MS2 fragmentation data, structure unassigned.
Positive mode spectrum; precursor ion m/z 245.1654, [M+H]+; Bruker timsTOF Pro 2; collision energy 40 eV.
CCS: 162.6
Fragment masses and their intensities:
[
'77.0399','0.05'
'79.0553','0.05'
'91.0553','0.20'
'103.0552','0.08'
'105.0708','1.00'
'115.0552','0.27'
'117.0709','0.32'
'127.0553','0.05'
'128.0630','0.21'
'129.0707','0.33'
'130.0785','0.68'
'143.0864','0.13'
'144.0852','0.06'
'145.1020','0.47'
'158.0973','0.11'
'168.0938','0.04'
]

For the [M+H]+ case the neutral comes to 245.1654 - 1.0073 = 244.1581 Da.
6 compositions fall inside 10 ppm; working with C15H20N2O (+2.3 ppm; RDBE 7).
Interpreting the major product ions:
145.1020 C11H13+, loss of C4H8N2O
130.0785 C10H10+, loss of C5H11N2O
129.0707 C10H9+, loss of C5H12N2O
128.0630 C10H8+, loss of C5H13N2O
117.0709 C9H9+, loss of C6H12N2O
115.0552 C9H7+, loss of C6H14N2O
105.0708 C8H9+, loss of C7H12N2O
Pieces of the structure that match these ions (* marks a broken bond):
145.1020 *C1CC(c2ccc(C)cc2)C1
130.0785 *c1ccc(C2CC(*)C2)cc1
129.0707 *c1ccc(C2CC(*)C2)cc1
128.0630 *c1ccc(C2CC(*)C2)cc1
Taken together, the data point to 1-{[3-(4-methylphenyl)cyclobutyl]amino}cyclopropane-1-carboxamide (C15H20N2O; Cc1ccc(C2CC(NC3(C(N)=O)CC3)C2)cc1).
